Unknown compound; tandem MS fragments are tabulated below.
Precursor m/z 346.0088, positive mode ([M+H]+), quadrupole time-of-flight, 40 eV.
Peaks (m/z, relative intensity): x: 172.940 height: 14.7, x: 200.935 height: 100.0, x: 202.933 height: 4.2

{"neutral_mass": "345.0012", "formula": "C13H13BrFNO4", "rdbe": "7", "smiles": "O=C(O)CC1CN(C(=O)c2cc(F)ccc2Br)CCO1"}
